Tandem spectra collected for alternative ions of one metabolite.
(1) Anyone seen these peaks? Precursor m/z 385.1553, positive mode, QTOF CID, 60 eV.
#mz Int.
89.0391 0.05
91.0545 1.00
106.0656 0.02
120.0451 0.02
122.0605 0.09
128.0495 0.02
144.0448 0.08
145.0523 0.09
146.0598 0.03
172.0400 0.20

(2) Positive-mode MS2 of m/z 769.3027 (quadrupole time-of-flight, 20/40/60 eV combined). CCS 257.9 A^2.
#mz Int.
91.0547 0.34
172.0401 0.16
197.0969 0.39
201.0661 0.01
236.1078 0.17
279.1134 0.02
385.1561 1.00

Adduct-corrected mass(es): 384.1480 from 385.1553 as [M+H]+, 384.1477 from 769.3027 as [2M+H]+.
- What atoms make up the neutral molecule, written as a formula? C24H20N2O3
- Major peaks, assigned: from the [M+H]+ precursor, 172.0400 C10H6NO2+; 145.0523 C9H7NO+; 144.0448 C9H6NO+; 122.0605 C7H8NO+; 91.0545 C7H7+
- Molecular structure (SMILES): O=C(NCc1ccc(OCc2ccccc2)cc1)c1c[nH]c(=O)c2ccccc12
- What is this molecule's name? N-{[4-(benzyloxy)phenyl]methyl}-1-oxo-1,2-dihydroisoquinoline-4-carboxamide
